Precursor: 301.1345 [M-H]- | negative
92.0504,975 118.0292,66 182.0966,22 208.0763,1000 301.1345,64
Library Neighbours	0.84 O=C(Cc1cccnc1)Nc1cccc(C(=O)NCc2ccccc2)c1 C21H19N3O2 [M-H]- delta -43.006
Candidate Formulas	C20H18N2O (-0.5 ppm), C11H24ClFN2O4 (+3.0 ppm), C15H24FO3P (-9.7 ppm); 31 CHNOPSFCl formulas within 10 ppm
Formula	C20H18N2O
Smiles	O=C(Cc1ccncc1)NC1CC1c1cccc2ccccc12
Name	N-[(1R,2S)-2-(naphthalen-1-yl)cyclopropyl]-2-(pyridin-4-yl)acetamide
Instrument	Bruker timsTOF Pro 2
Collision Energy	20 eV
Ccs	189.2
